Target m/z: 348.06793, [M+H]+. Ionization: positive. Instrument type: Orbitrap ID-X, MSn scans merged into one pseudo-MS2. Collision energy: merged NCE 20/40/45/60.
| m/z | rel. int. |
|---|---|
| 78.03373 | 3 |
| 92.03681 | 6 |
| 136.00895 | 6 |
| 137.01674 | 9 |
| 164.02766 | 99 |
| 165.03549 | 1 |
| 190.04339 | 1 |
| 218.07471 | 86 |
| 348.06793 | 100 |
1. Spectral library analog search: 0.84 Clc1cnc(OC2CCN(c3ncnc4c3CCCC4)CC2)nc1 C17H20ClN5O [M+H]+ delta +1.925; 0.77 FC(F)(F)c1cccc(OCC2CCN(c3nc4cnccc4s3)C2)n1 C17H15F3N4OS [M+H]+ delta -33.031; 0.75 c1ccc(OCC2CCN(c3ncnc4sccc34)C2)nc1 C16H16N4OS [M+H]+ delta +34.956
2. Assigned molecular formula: C15H14ClN5OS
3. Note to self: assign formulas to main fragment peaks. 218.07471 C11H12N3S+, 164.02766 C7H6N3S+, 137.01674 C6H5N2S+, 136.00895 C6H4N2S+, 92.03681 C5H4N2+
4. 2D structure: Clc1cnc(OC2CCN(c3nc4cnccc4s3)CC2)nc1
